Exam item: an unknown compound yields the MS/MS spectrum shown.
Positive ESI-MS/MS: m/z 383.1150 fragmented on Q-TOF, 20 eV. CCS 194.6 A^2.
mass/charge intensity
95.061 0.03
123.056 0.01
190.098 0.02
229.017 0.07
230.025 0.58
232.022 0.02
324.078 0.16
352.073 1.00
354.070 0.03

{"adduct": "[M+H]+", "formula": "C16H20Cl2N6O", "groups": "amide, secondary amine, aniline nitrogen, pyridine, piperazine, pyrazole, aryl chloride", "smiles": "CNC(C(=O)N1CCN(c2ncc(Cl)cc2Cl)CC1)c1cnn(C)c1", "name": "1-[4-(3,5-dichloropyridin-2-yl)piperazin-1-yl]-2-(1-methyl-1H-pyrazol-4-yl)-2-(methylamino)ethan-1-one"}
